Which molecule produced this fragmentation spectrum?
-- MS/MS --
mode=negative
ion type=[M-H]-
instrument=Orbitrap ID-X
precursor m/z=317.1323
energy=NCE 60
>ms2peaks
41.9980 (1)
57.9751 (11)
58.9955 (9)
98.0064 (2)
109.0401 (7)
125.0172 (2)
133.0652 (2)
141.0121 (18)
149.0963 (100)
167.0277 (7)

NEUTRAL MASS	318.1402
PRECURSOR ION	C17H21N2O2S-
FRAGMENTS	167.0277 C7H7N2OS-, 149.0963 C10H13O-, 141.0121 C5H5N2OS-, 109.0401 C5H5N2O-, 58.9955 C2H3S-
FORMULA	C17H22N2O2S
RDBE	8
GROUPS	thioether, benzene ring, pyrimidine
SMILES	Cc1ccc(C(C)C)c(OCCSc2nc(=O)cc(C)[nH]2)c1
